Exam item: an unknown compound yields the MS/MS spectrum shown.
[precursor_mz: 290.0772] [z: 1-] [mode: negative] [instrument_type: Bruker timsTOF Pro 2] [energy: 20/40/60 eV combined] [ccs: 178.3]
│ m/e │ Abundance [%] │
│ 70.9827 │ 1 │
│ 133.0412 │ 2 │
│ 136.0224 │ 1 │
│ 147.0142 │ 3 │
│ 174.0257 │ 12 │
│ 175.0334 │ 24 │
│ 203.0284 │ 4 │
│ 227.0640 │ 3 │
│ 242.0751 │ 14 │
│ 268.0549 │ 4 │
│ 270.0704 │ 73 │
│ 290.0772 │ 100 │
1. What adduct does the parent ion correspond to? [M-H]-
2. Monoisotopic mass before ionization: 291.0842
3. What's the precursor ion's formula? C14H13FN3OS-
4. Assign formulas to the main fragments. 270.0704 C14H12N3OS-, 242.0751 C13H12N3S-, 175.0334 C9H7N2S-
5. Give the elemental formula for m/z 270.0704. C14H12N3OS-
6. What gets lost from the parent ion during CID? FH (hydrogen fluoride) to 270.0704
7. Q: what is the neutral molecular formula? C14H14FN3OS
8. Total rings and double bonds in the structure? 9
9. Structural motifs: amide, secondary amine, benzene ring, pyrrolidine, thiazole
10. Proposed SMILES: O=C(Nc1cnc(-c2ccccc2)s1)C1CC(F)CN1
